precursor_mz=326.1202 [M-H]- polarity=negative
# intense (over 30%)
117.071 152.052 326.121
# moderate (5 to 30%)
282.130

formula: C19H18FNO3
neutral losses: CO2 (carbon dioxide) to 282.130
smiles: Cc1c(F)cccc1C(=O)N1CC(C(=O)O)C(c2ccccc2)C1
name: rac-(3R,4R)-1-(3-fluoro-2-methylbenzoyl)-4-phenylpyrrolidine-3-carboxylic acid
instrument: Bruker timsTOF Pro 2
collision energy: 20 eV
ccs: 180.3
